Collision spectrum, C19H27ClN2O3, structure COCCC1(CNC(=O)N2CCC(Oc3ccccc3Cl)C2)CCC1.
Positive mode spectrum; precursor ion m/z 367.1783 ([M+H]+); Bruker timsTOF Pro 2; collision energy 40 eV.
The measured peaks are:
m=70.0654 i=668 C4H8N+;
m=95.0858 i=807 C7H11+;
m=125.0155 i=254 C7H6Cl+;
m=146.0732 i=373;
m=153.0104 i=1000 C8H6ClO+;
m=181.0418 i=298 C10H10ClO+;
m=195.0213 i=370 C10H8ClO2+;
m=196.0163 i=794 C9H7ClNO2+;
m=198.0685 i=378 C10H13ClNO+;
m=224.0475 i=606 C11H11ClNO2+
